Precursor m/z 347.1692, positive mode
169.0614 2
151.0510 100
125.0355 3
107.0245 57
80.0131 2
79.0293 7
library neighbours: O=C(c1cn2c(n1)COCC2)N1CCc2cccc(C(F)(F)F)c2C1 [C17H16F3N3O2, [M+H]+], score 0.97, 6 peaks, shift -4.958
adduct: [M+H]+
neutral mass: 346.1617
formula: C15H21F3N4O2
groups: amide, tertiary amine, piperazine, imidazole, trifluoromethyl
smiles: CC1CN(C(=O)c2cn3c(n2)COCC3)CC(C)N1CC(F)(F)F
instrument: Bruker timsTOF Pro 2
collision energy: 60 eV
ccs: 178.9
